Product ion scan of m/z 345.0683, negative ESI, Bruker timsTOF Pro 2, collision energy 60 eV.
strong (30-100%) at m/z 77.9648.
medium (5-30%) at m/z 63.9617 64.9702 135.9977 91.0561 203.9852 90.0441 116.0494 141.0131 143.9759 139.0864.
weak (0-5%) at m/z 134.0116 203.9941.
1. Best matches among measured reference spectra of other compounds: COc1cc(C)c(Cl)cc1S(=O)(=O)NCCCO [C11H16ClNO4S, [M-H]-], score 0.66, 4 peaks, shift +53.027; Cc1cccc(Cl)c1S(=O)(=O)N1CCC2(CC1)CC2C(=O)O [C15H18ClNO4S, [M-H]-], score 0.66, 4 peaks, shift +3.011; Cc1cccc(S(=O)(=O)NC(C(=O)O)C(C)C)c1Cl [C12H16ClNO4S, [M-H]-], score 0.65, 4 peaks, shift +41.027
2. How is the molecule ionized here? [M-H]-
3. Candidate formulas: C14H19ClN2O4S (+0.5 ppm), C10H17F3N4O2S2 (+3.1 ppm), C11H23ClN2O4S2 (-9.2 ppm), C9H17ClF2N6O2S (-10.0 ppm); 114 CHNOPSFCl formulas within 10 ppm
4. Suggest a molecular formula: C14H19ClN2O4S
5. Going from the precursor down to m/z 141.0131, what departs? C9H13ClO3
6. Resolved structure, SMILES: Cc1cccc(Cl)c1S(=O)(=O)NC1CCN(CC(=O)O)CC1
